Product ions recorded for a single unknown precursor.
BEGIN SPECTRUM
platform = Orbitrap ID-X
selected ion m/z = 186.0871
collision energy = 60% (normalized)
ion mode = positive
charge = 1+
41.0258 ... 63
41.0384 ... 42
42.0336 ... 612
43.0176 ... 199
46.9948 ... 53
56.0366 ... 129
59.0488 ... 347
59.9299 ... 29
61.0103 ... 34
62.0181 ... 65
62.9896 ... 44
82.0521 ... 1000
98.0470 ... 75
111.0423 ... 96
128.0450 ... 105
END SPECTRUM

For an [M+H]+ ion, the uncharged species has mass 186.0871 - 1.0073 = 185.0798 Da.
2 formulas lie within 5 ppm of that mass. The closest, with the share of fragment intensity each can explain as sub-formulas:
C5H13F2N3S 0.0 ppm, 34%
C7H11N3O3 -1.2 ppm, 92%
Anyone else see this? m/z 59.0488 fits C3H7O+ from C7H11N3O3 but nothing from C5H13F2N3S.
C7H11N3O3 accounts for the largest share of fragment intensity and is selected (-1.2 ppm, RDBE 4).
Assigned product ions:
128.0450 C4H6N3O2+, loss of C3H6O
111.0423 C4H5N3O+, loss of C3H7O2
82.0521 C4H6N2+, loss of C3H6NO3
59.0488 C3H7O+, loss of C4H5N3O2
43.0176 C2H3O+, loss of C5H9N3O2
41.0384 C3H5+, loss of C4H7N3O3
Fragmentation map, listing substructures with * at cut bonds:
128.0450 *n1c([N+](=O)[O-])cnc1C
111.0423 *n1c([N+](*)=O)cnc1C
82.0521 *c1cnc(C)n1*
59.0488 *CC(C)O
Chemical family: Imidazoles
Result: Secnidazole | C7H11N3O3 | C(C)(O)Cn1c([N+](=O)[O-])cnc1C
